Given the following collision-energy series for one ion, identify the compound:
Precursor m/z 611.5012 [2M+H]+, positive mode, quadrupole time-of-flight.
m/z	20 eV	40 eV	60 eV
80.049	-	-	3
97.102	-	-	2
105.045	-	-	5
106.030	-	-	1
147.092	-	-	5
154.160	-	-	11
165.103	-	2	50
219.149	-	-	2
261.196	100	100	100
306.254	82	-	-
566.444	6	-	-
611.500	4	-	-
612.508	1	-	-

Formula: C18H31N3O. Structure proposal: CCCN(CC1CCCCC1)C(=O)c1ccc(CN(C)C)[nH]1.
